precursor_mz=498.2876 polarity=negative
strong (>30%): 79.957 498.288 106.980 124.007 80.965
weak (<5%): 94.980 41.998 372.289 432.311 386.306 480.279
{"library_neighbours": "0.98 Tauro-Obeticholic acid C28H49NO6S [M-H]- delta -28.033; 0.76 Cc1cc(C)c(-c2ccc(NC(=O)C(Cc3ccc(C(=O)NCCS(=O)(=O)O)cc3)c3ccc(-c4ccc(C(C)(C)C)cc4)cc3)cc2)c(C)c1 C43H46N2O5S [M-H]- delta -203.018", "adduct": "[M-H]-", "candidate_formulas": "C23H42F4N3O2P (-0.4 ppm), C24H44F3NO4S (+1.1 ppm), C29H41NO6 (+3.0 ppm), C26H45NO6S (-3.8 ppm); 50 CHNOPSFCl formulas within 5 ppm", "formula": "C26H45NO6S", "class": "Bile acids, alcohols and derivatives", "np_class": "Terpenoids > Steroids", "groups": "amide, alcohol, sulfonic acid, steroid-type tetracycle", "smiles": "CC(CCC(=O)NCCS(=O)(=O)O)C1CCC2C3C(O)CC4CC(O)CCC4(C)C3CCC12C", "main_genus": "Homo", "instrument": "Orbitrap ID-X", "collision_energy": "NCE 75"}
